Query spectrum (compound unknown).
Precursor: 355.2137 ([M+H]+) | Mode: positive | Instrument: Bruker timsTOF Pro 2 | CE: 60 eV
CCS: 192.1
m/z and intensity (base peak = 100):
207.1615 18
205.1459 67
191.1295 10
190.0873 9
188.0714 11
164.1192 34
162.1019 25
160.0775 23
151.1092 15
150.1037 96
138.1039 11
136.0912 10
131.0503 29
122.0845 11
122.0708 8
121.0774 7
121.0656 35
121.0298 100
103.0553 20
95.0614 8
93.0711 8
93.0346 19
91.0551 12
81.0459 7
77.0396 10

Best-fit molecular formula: C20H26N4O2. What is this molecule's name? 4-[4-(2-ethoxybenzoyl)piperazin-1-yl]-2-(propan-2-yl)pyrimidine. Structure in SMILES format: CCOc1ccccc1C(=O)N1CCN(c2ccnc(C(C)C)n2)CC1.
